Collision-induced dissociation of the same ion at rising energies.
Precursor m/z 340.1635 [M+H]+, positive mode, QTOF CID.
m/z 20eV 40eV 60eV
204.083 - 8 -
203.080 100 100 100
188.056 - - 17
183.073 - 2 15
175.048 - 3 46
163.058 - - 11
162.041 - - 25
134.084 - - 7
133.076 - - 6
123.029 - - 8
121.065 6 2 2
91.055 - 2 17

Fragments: 203.080 C9H10F3N2+, 188.056 C8H7F3N2+, 183.073 C9H9F2N2+, 175.048 C7H6F3N2+, 162.041 C6H5F3N2+, 91.055 C7H7+
Formula: C17H20F3N3O
Smiles: COc1ccccc1CNCc1c(C(F)(F)F)nc2n1CCCC2
